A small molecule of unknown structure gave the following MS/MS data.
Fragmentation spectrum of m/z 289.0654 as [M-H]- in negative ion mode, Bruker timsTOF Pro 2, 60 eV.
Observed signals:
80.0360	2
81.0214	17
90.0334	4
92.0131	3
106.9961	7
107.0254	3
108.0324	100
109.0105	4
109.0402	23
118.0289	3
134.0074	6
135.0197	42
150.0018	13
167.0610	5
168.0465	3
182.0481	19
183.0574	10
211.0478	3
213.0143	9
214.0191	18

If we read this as [M-H]-, the neutral should be 289.0654 + 1.0073 = 290.0727 Da.
Candidates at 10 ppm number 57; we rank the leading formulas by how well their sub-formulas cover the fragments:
C14H14N2O3S +0.6 ppm, 100%
C11H15FN2O4S -3.4 ppm, 98%
C8H15N6O2PS +4.1 ppm, 96%
C11H12F2N2O5 +4.3 ppm, 95%
C10H13F2N4O2P -6.0 ppm, 94%
Equal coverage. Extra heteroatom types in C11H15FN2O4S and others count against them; C14H14N2O3S stands (+0.6 ppm, RDBE 9).
Identify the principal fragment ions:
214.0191 C11H6N2OS-, loss of C3H7O2
213.0143 C11H5N2OS-, loss of C3H8O2
183.0574 C11H7N2O-, loss of C3H6O2S
150.0018 C7H4NOS-, loss of C7H9NO2
135.0197 C6H3N2O2-, loss of C8H10OS
109.0402 C5H5N2O-, loss of C9H8O2S
108.0324 C5H4N2O-, loss of C9H9O2S
Answer: C14H14N2O3S, CCS(=O)c1ccccc1C(=O)Nc1ncccc1O
